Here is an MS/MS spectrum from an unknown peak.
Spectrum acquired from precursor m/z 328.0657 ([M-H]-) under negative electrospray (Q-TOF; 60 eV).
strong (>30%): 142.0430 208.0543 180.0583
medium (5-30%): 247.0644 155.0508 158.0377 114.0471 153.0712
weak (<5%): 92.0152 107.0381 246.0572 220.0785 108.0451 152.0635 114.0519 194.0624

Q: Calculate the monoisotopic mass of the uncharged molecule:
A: 329.0722
Q: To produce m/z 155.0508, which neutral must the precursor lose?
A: C6H7NO3S
Q: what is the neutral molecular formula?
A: C17H15NO4S
Q: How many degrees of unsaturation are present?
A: 11
Q: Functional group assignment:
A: phenol, methoxy, aniline nitrogen, sulfonamide, benzene ring
Q: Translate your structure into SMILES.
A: COc1ccc(S(=O)(=O)Nc2cccc(O)c2)c2ccccc12
